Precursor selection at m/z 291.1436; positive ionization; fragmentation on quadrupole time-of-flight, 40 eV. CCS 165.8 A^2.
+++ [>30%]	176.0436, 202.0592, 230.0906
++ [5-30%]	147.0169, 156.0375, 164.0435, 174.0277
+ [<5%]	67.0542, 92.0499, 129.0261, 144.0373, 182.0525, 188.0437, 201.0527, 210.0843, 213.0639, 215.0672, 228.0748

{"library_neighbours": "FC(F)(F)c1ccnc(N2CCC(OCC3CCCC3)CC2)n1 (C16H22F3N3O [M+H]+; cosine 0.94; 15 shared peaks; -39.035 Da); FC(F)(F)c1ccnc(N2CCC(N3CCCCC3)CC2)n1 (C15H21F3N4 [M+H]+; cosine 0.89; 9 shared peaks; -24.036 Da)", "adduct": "[M+H]+", "formula": "C12H17F3N4O", "fragments": "230.0906 C10H11F3N3+; 202.0592 C8H7F3N3+; 176.0436 C6H5F3N3+; 174.0277 C6H3F3N3+; 147.0169 C5H2F3N2+", "groups": "alcohol; secondary amine; piperidine; pyrimidine; trifluoromethyl", "smiles": "FC(F)(F)c1ccnc(N2CCC(NCCO)CC2)n1"}
